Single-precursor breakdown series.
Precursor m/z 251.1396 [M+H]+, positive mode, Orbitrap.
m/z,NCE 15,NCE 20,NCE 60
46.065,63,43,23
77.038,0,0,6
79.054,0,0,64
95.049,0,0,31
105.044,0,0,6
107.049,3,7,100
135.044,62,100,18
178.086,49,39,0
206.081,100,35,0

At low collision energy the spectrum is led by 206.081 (C11H12NO3+); at high energy, 107.049 (C7H7O+) takes over.
Q: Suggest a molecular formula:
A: C13H18N2O3
Q: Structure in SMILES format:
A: CC(NC(=O)c1ccoc1C1CC1)C(=O)N(C)C
